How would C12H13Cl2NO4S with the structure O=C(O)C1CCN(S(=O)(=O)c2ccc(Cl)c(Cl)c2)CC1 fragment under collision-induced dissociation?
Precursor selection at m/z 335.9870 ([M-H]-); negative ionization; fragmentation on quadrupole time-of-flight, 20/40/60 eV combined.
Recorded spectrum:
144.9616 | 54% / 159.9728 | 11% / 208.9202 | 33% / 223.9381 | 14% / 291.9971 | 100% / 335.9866 | 89%
Collision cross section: 180.3
